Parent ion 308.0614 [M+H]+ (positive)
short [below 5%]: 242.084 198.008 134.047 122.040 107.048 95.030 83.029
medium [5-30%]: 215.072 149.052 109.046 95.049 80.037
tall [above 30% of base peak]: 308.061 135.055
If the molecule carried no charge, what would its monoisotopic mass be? 307.0539. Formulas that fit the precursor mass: C12H10FN5O2S (+0.7 ppm), C13H14N3O2PS (-1.0 ppm), C9H9ClF3N7 (-6.1 ppm); 62 CHNOPSFCl formulas within 10 ppm. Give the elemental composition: C12H10FN5O2S. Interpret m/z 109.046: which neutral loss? C5H5N5O2S. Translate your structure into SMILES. Cc1c(F)cccc1S(=O)(=O)Nc1nc2ncccn2n1. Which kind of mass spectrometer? Bruker timsTOF Pro 2. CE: stepped 20/40/60 eV. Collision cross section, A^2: 163.9.
